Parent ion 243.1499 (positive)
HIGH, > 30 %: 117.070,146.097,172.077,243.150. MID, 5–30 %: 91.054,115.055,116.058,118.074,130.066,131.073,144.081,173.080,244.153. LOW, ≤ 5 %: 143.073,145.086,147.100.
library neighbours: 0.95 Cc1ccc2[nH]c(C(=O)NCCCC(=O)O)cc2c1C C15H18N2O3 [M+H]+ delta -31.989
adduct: [M+H]+
formula: C15H18N2O
precursor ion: C15H19N2O+
fragments: 172.077 C11H10NO+, 146.097 C10H12N+, 144.081 C10H10N+, 131.073 C9H9N+, 115.055 C9H7+
rdbe: 8
smiles: c1cc(C)c(C)c2cc(C(=O)NCC3CC3)[nH]c12
name: N-(cyclopropylmethyl)-4,5-dimethyl-1H-indole-2-carboxamide
instrument: Bruker timsTOF Pro 2
collision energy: 20/40/60 eV combined
ccs: 159.3
